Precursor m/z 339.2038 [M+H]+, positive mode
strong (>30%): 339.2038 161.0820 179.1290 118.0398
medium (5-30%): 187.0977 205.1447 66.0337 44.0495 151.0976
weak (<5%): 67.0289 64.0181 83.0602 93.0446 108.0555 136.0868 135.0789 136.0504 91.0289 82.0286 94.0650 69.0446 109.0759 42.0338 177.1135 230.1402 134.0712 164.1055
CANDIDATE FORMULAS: C17H22N8 (-0.6 ppm), C16H32ClFN2S (+1.9 ppm), C16H26N4O4 (+3.3 ppm), C16H26F4N2O (-4.7 ppm); 13 CHNOPSFCl formulas within 5 ppm
FORMULA: C17H22N8
SMILES: CCNc1cc(C)nc(N2CCN(c3ncnc4[nH]ccc34)CC2)n1
NAME: N-ethyl-6-methyl-2-(4-{7H-pyrrolo[2,3-d]pyrimidin-4-yl}piperazin-1-yl)pyrimidin-4-amine
INSTRUMENT: Orbitrap ID-X, MSn scans merged into one pseudo-MS2
COLLISION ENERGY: stepped or merged NCE 20/40/45/60
